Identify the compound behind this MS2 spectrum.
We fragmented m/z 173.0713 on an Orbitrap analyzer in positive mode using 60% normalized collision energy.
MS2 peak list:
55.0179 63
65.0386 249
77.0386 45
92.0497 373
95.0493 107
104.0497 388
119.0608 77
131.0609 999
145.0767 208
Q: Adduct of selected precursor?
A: [M+H-H2O]+
Q: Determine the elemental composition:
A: C10H10N2O2
Q: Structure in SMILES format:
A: O=C(O)CCc1nc2ccccc2[nH]1
Q: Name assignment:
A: Procodazole
